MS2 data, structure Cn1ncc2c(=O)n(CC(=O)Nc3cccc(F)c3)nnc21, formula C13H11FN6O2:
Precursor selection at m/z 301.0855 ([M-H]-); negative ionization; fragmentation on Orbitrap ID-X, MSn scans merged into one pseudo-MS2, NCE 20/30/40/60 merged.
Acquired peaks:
41.9983(40.8),
52.0192(2.6),
64.0066(3.7),
65.0145(7.4),
65.9985(13.7),
67.0299(3.4),
82.0297(13.4),
93.0094(16.2),
107.0123(6.1),
107.0251(40.4),
108.0328(16.6),
109.0406(13.0),
120.0204(31.5),
121.0280(8.9),
136.0512(100.0),
301.0858(9.0)
